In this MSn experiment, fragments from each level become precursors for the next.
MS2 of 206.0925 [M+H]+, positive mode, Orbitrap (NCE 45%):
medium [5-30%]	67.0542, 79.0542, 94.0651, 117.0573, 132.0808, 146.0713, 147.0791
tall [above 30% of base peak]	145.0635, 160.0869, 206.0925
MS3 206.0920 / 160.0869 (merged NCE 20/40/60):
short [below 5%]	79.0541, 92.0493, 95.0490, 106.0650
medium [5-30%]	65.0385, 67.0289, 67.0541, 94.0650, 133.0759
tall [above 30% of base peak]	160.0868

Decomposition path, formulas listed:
C10H12N3O2+, minus CH2O2 gives C9H10N3+
{"formula": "C10H11N3O2", "smiles": "CC(C)c1ccnc2cc(C(=O)O)nn12"}
